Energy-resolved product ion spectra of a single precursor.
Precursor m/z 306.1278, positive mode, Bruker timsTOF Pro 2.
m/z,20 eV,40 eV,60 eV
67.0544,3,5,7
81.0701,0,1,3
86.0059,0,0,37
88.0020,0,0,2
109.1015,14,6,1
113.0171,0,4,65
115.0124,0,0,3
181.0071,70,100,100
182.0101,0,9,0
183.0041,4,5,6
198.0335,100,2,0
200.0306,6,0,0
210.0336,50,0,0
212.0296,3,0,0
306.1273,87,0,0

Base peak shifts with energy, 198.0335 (C7H8N3O2S+) first, then 181.0071 (C7H5N2O2S+) at the top of the ramp.
Q: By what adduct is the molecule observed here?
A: [M+H]+
Q: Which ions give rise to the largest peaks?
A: 210.0336 C8H8N3O2S+; 198.0335 C7H8N3O2S+; 181.0071 C7H5N2O2S+; 113.0171 C4H5N2S+; 109.1015 C8H13+
Q: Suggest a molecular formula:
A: C15H19N3O2S
Q: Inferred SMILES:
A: C1Cn2c(ncc(C(=O)NCCC3=CCCCC3)c2=O)S1
